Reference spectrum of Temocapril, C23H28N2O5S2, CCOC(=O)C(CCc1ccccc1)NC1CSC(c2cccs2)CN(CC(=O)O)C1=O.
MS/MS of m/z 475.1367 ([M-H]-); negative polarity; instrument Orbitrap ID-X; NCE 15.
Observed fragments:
**up to 5%** 441.1474 475.1356
**5 to 30%** 140.9834 243.1130
**over 30%** 287.1026
